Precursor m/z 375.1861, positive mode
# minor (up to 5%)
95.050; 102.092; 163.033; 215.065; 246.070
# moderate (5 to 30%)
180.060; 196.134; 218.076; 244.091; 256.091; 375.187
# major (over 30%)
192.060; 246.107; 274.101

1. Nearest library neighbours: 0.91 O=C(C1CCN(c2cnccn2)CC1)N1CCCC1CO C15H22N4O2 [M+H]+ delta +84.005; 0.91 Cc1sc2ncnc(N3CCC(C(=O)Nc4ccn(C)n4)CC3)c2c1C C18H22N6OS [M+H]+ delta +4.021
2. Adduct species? [M+H]+
3. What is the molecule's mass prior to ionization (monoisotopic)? 374.1776
4. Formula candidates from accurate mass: C18H31ClN2O2S (-1.7 ppm), C17H20F2N8 (+2.5 ppm), C19H26N4O2S (+3.1 ppm); 78 CHNOPSFCl formulas within 10 ppm
5. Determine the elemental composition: C19H26N4O2S
6. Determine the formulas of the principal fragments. 274.101 C14H16N3OS+, 246.107 C13H16N3S+, 192.060 C9H10N3S+
7. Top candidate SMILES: Cc1sc2ncnc(N3CCC(C(=O)N4CCOC(C)C4)CC3)c2c1C
8. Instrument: Bruker timsTOF Pro 2
9. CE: 40 eV
10. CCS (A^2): 190.5
